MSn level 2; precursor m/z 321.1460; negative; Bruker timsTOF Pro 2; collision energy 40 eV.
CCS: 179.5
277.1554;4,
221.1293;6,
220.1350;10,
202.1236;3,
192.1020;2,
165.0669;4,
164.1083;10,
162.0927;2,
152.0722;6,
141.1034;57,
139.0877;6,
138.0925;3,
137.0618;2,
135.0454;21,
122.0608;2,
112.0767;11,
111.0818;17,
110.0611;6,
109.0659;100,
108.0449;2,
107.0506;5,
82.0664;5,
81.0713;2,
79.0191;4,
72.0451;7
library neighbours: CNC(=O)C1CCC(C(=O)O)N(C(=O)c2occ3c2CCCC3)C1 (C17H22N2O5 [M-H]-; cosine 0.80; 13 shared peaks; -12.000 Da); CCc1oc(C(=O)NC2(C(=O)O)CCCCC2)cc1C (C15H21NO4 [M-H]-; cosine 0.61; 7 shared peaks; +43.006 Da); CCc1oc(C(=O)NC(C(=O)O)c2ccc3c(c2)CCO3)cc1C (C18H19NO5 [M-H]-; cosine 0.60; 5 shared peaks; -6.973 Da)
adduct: [M-H]-
neutral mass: 322.1529
formula: C16H22N2O5
precursor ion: C16H21N2O5-
fragments: 141.1034 C7H13N2O-, 135.0454 C8H7O2-, 109.0659 C7H9O-
smiles: C1(C(=O)O)CCC(C(=O)NC)CN1C(=O)c1cc(C)c(CC)o1
